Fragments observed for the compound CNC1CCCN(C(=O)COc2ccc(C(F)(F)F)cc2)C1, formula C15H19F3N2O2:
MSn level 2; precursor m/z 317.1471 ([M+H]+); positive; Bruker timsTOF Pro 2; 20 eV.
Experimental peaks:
84.081 ... 4 / 125.084 ... 2 / 155.119 ... 5 / 175.037 ... 3 / 232.058 ... 3 / 258.111 ... 23 / 286.105 ... 85 / 317.147 ... 100
Collision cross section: 165.1
